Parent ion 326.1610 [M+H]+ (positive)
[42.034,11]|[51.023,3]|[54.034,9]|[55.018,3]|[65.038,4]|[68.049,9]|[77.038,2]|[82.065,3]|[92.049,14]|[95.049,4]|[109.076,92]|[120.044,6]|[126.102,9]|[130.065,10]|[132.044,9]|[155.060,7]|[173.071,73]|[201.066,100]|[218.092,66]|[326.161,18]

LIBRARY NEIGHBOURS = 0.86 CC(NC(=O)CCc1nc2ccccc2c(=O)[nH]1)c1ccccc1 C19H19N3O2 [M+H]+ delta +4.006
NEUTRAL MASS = 325.1539
FORMULA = C17H19N5O2
DIAGNOSTIC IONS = 77.038 = phenyl
GROUPS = amide, benzene ring, pyrazole, pyrimidine
SMILES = Cc1n[nH]c(C)c1CNC(=O)CCc1nc(=O)c2ccccc2[nH]1
INSTRUMENT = Orbitrap ID-X, MSn scans merged into one pseudo-MS2
COLLISION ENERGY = merged NCE 15/20/40/60
